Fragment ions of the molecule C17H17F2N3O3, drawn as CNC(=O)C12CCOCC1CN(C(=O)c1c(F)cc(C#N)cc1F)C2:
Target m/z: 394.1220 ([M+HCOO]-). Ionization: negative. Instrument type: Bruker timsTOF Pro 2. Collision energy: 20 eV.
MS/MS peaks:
strong (>30%): 138.0161 [C7H2F2N-] 348.1175 [C17H16F2N3O3-]
medium (5-30%): 328.1117
